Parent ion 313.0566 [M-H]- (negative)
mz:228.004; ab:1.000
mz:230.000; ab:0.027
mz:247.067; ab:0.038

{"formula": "C14H13ClF2N2O2", "fragments": "247.067 C13H9F2N2O-, 228.004 C10H5ClF2NO-", "smiles": "c12cc(Cl)ccc1nc(C(F)F)cc2OCC(=O)NCC", "instrument": "Bruker timsTOF Pro 2", "collision_energy": "20 eV", "ccs": "162.9"}
